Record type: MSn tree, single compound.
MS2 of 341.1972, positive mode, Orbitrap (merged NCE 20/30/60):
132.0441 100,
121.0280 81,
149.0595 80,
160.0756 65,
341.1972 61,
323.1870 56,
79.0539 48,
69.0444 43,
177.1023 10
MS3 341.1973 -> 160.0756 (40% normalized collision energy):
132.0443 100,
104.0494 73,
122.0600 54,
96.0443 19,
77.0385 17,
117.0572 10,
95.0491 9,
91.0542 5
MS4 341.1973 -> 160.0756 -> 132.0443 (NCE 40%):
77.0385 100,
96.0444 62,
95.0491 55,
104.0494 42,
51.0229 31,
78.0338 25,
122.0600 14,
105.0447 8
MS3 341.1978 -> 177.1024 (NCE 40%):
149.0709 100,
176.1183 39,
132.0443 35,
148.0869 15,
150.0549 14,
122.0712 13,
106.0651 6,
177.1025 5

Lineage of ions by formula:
C19H25N4O2+ -(C9H15N3O)-> C10H10NO+ -(C2H4)-> C8H6NO+
C19H25N4O2+ -(C9H12N2O)-> C10H13N2O+
adduct	[M+H]+
formula	C19H24N4O2
smiles	C1C(Cn2cccn2)CC(NC(=O)c2ccc(C3CCC3)nc2)C1O
